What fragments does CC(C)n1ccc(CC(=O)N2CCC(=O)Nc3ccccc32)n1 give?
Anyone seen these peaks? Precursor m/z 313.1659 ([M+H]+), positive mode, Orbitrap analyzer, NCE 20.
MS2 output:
DOMINANT (above 30% of base peak):
151.0864, 313.1657
INTERMEDIATE (5-30%):
123.0916, 163.0866, 241.1447, 145.0759
MINOR (below 5%):
295.1553, 109.0395
